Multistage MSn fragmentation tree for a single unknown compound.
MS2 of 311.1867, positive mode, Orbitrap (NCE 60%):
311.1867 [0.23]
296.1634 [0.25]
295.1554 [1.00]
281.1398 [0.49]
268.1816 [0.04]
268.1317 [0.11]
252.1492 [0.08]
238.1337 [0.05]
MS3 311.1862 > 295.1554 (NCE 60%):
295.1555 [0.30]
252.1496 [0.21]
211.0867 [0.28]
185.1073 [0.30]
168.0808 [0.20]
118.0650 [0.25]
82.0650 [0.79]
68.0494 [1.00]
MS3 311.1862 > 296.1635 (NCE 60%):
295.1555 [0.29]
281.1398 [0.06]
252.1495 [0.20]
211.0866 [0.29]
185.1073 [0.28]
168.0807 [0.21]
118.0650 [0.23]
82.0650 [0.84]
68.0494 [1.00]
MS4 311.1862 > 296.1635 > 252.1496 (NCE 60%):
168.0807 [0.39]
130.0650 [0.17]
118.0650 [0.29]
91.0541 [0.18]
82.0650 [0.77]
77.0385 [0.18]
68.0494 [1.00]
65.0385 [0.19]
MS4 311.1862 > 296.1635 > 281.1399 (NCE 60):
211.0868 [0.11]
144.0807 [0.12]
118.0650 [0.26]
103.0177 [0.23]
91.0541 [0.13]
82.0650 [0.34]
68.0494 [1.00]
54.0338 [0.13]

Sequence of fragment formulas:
C18H23N4O+ -(CH4)-> C17H19N4O+
C18H23N4O+ -(CH3)-> C17H20N4O+ -(CH2NO)-> C16H18N3+
C18H23N4O+ -(CH3)-> C17H20N4O+ -(CH3)-> C16H17N4O+
Adduct	[M+H]+
Formula	C18H22N4O
Smiles	CC(C)(C)c1cc(Nc2ccc(C(N)=O)cc2)nc(C2CC2)n1
Name	4-[(6-tert-butyl-2-cyclopropylpyrimidin-4-yl)amino]benzamide
